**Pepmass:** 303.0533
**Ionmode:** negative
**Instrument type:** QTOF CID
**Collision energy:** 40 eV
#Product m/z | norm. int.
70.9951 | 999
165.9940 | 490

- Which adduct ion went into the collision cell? [M-H]-
- Give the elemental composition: C11H11F3N4OS
- Label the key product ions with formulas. 165.9940 C5H3F3NS-
- State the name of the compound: 4-methyl-N-[(1-methyl-1H-pyrazol-5-yl)methyl]-2-(trifluoromethyl)-1,3-thiazole-5-carboxamide
- Putative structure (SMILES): Cc1nc(C(F)(F)F)sc1C(=O)NCc1ccnn1C
